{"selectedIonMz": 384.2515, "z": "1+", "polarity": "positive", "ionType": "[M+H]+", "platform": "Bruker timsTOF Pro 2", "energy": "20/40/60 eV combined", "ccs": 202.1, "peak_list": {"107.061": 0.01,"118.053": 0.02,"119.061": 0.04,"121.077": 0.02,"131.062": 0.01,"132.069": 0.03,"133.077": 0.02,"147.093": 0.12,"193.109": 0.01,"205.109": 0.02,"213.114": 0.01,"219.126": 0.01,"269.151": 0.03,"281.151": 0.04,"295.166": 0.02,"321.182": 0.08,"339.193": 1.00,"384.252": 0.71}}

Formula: C20H29N7O
Smiles: CN(C)CC1CC(O)CN1c1cc(N2CCC(c3ncccn3)CC2)ncn1
Name: (3R,5R)-5-[(dimethylamino)methyl]-1-{6-[4-(pyrimidin-2-yl)piperidin-1-yl]pyrimidin-4-yl}pyrrolidin-3-ol
